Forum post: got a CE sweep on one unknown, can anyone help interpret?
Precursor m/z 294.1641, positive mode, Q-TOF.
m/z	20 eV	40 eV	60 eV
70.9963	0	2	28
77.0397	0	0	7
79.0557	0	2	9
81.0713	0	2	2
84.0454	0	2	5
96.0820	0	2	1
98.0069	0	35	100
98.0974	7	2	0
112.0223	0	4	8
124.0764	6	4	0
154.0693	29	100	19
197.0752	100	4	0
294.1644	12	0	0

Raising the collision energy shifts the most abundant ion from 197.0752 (C9H13N2OS+) to 98.0069 (C4H4NS+).
- Fragmented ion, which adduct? [M+H]+
- Determine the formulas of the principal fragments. 197.0752 C9H13N2OS+; 154.0693 C8H12NS+; 98.0069 C4H4NS+
- Candidate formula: C15H23N3OS
- Can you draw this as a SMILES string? C(C=C)N(CC=C)C(=O)NCc1csc(C(C)(C)C)n1
